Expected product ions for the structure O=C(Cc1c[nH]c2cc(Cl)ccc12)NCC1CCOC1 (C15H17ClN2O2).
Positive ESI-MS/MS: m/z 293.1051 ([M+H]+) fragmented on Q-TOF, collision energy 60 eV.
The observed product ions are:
# STRONG, >30%
128.050,164.027
# MEDIUM, 5-30%
101.039,102.047,129.057
# WEAK, <5%
75.024,77.040,130.064
